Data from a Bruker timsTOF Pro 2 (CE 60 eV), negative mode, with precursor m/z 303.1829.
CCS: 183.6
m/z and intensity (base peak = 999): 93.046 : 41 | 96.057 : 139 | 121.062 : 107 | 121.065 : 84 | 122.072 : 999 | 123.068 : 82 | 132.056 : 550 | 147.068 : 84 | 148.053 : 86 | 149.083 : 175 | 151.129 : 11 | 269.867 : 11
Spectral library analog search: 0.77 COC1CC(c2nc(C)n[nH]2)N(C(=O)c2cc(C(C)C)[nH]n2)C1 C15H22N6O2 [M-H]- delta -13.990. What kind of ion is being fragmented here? [M-H]-. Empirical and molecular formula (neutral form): C16H24N4O2. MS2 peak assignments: 149.083 C7H9N4-; 148.053 C7H6N3O-; 147.068 C7H7N4-; 132.056 C7H6N3-; 123.068 C5H7N4-; 122.072 C6H8N3-; 121.065 C8H9O-; 96.057 C4H6N3-. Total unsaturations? 7. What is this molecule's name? 2-cyclopentylidene-1-[(2S,4R)-4-methoxy-2-(3-methyl-1H-1,2,4-triazol-5-yl)pyrrolidin-1-yl]propan-1-one. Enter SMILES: COC1CC(c2nc(C)n[nH]2)N(C(=O)C(C)=C2CCCC2)C1.
